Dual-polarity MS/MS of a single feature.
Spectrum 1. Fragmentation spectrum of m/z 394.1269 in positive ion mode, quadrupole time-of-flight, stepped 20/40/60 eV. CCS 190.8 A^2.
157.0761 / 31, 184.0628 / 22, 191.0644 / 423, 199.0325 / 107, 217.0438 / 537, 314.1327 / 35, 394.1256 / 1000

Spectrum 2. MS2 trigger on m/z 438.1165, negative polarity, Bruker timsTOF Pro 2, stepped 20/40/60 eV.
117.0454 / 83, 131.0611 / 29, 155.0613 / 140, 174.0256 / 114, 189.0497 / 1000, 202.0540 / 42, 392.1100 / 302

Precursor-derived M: 393.1196 from 394.1269 as [M+H]+; 393.1183 from 438.1165 as [M+HCOO]-.
Best-fit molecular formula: C18H23N3O3S2
Which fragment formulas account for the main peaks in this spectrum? from the [M+HCOO]- precursor, 392.1100 C18H22N3O3S2-; 202.0540 C8H12NO3S-; 189.0497 C10H9N2S-
Deduced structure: Cc1cc(-c2ncccc2NC(=O)NC2CCC(S(C)(=O)=O)CC2)cs1
